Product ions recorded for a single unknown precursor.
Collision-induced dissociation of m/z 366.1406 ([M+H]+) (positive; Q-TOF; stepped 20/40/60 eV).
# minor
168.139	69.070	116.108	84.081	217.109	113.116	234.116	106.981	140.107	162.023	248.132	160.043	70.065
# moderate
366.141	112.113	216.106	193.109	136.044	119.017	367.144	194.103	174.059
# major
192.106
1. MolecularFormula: C15H27NO5S2
2. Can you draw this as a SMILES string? CCCCN(C(=O)CS(=O)(=O)C1CCCC1)C1CCS(=O)(=O)C1
